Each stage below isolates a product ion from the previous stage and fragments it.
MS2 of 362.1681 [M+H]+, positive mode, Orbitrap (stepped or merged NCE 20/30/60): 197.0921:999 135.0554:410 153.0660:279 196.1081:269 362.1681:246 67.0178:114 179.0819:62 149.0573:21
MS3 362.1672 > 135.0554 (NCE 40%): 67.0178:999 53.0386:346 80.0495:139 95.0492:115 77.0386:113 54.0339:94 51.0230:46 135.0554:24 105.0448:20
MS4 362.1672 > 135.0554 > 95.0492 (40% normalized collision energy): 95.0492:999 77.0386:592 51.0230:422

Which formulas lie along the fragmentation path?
C16H23F3N3O3+ -(C9H16F3NO2)-> C7H7N2O+ -(CN2)-> C6H7O+
formula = C16H22F3N3O3
smiles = CC1Cc2c(C(=O)NC3CCC(O)(C(F)(F)F)CC3)n[nH]c2C(C)O1
